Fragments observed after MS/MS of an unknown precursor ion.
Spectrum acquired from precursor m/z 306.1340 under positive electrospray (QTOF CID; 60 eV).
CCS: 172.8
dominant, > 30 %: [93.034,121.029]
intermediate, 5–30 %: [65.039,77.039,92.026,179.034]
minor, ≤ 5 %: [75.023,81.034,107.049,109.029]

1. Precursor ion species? [M+H]+
2. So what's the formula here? C16H19NO5
3. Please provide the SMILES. OC(=O)COc1ccc(C(=O)N2CCOCC3(CC3)C2)cc1
